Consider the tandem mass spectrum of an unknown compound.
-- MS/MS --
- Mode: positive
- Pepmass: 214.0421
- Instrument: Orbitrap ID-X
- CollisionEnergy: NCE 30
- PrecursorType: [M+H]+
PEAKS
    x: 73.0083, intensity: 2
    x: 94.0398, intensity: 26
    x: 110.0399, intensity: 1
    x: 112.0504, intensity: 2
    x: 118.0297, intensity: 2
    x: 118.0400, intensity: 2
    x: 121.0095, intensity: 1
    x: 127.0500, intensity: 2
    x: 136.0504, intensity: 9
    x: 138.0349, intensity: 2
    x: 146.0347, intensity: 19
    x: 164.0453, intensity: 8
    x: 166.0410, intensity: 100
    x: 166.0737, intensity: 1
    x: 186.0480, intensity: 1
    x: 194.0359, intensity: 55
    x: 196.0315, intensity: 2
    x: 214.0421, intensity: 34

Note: [M+H]+ assumed; M = 214.0421 - 1.0073 = 213.0348 Da.
Note: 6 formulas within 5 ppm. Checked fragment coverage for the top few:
C8H5F2N3O2 -0.7 ppm, 99%
C9H9FNO2P -3.1 ppm, 3%
C11H4FN3O +4.6 ppm, 65%
Assigning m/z 136.0504 as C6H6N3O+ works for C8H5F2N3O2; the same peak has no subformula in C11H4FN3O.
The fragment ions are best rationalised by C8H5F2N3O2 (delta -0.7 ppm, RDBE 7).
MS2 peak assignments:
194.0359 C8H5FN3O2+, loss of hydrogen fluoride (FH)
166.0410 C7H5FN3O+, loss of CHFO
164.0453 C7H6N3O2+, loss of CF2
146.0347 C7H4N3O+, loss of CH2F2O
136.0504 C6H6N3O+, loss of C2F2O
Explained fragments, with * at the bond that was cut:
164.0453 *c1c(C(=O)O)cnc2ccnn12
146.0347 *C(=O)c1cnc2ccnn2c1*
This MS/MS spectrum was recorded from O=C(O)c1cnc2ccnn2c1C(F)F, which has the formula C8H5F2N3O2.
